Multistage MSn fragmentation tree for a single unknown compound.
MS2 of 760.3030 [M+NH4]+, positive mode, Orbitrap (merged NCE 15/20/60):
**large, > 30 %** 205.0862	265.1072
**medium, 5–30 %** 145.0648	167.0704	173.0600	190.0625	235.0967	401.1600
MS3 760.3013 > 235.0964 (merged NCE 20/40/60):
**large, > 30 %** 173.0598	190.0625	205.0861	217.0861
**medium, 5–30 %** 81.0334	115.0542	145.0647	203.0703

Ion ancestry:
C34H50NO18+ -(C21H35NO14)-> C13H15O4+
formula: C34H46O18
np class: Shikimates and Phenylpropanoids; Lignans
smiles: C1(O)C(CO)OC(Oc2c(OC)cc(C3OCC4C(c5cc(OC)c(OC6OC(CO)C(O)C(O)C6O)c(OC)c5)OCC34)cc2OC)C(O)C1O
name: Liriodendrin
reported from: Eleutherococcus senticosus, Viscum album, Kalopanax septemlobus, Sargentodoxa cuneata and others
